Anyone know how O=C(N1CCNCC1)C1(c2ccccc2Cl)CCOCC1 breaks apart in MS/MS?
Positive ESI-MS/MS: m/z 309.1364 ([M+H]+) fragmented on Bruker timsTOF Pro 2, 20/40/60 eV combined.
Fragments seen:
**Major, >30%** 125.016, 195.058
**Moderate, 5-30%** 103.055, 115.055, 116.062, 129.071, 130.078, 139.032, 141.071, 142.079, 151.032, 165.047, 177.048, 309.137
Collision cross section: 160.9
